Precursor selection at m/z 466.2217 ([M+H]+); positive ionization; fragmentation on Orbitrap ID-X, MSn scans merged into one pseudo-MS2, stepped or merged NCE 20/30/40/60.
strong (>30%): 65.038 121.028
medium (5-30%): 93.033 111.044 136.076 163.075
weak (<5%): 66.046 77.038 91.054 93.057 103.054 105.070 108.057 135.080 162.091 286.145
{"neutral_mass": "465.2151", "formula": "C27H31NO6", "fragments": "163.075 C10H11O2+, 136.076 C8H10NO+, 121.028 C7H5O2+, 111.044 C6H7O2+, 93.033 C6H5O+, 65.038 C5H5+", "smiles": "COc1ccc(OCC(O)CN(C(=O)c2ccc(OC(C)C)cc2)c2ccc(OC)cc2)cc1"}
